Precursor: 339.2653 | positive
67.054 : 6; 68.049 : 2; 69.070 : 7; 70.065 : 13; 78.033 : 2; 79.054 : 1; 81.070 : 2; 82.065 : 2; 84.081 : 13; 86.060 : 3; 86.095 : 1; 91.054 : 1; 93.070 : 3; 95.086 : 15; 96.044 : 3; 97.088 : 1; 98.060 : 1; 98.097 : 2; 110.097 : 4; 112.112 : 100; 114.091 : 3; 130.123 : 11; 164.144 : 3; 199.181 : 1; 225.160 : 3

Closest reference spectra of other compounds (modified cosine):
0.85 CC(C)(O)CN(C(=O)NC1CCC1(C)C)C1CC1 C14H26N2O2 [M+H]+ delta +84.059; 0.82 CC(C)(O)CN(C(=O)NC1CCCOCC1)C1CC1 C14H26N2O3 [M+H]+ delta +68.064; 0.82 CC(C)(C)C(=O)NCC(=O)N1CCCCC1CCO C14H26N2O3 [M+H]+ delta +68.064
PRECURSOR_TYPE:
[M+H]+
Candidate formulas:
C16H35FN2O4 (-0.2 ppm), C19H34N2O3 (+3.2 ppm), C17H36F2N2S (+3.8 ppm), C16H36ClFN4 (-9.5 ppm); 13 CHNOPSFCl formulas within 10 ppm
State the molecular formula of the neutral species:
C19H34N2O3
Give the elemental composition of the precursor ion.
C19H35N2O3+
SMILES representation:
O=C(C(O)C1CCCCC1)N1CCC(OCCN2CCCCC2)C1
MS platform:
Bruker timsTOF Pro 2
Which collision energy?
60 eV
CCS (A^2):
181.4
